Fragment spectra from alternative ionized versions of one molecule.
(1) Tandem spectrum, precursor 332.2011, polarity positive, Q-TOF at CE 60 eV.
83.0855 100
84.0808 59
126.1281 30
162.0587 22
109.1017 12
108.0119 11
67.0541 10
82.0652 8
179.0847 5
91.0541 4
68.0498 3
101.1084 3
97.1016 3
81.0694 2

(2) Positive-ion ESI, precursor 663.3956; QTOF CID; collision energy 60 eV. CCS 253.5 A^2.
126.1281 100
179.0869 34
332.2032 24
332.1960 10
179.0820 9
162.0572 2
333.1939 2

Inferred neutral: 331.1938 from 332.2011 as [M+H]+, 331.1942 from 663.3956 as [2M+H]+
What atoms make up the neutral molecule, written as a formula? C15H29N3O3S. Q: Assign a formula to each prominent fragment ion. from the [M+H]+ precursor, 162.0587 C6H12NO2S+; 126.1281 C8H16N+; 109.1017 C8H13+; 84.0808 C5H10N+; 83.0855 C6H11+. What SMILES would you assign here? CS(=O)(=O)N1CCC(CNC(=O)C(N)CC2CCCCC2)C1.
